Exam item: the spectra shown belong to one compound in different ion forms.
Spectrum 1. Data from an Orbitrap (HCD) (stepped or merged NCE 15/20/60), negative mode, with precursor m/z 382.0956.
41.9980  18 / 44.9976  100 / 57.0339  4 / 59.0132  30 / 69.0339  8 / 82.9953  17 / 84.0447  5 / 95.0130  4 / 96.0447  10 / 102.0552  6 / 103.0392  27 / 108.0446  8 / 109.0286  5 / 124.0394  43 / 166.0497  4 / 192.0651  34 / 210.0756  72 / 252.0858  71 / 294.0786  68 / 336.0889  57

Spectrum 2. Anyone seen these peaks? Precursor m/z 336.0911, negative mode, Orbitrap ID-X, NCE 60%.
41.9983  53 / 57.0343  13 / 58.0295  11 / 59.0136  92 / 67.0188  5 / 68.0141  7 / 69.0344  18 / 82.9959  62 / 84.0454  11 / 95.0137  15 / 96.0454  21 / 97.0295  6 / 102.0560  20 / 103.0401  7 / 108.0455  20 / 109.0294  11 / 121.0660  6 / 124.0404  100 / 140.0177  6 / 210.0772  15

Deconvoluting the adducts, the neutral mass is 337.0974 from 382.0956 as [M+HCOO]-; 337.0984 from 336.0911 as [M-H]-.
formula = C16H19NO5S
fragments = from the [M-H]- precursor, 124.0404 C6H6NO2-; 96.0454 C5H6NO-; 82.9959 C4H3S-; 59.0136 C2H3O2-; 41.9983 CNO-
smiles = CC(=O)OC(C)(C)C(=O)NCC(O)(c1ccco1)c1cccs1
name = 1-((2-(furan-2-yl)-2-hydroxy-2-(thiophen-2-yl)ethyl)amino)-2-methyl-1-oxopropan-2-yl acetate
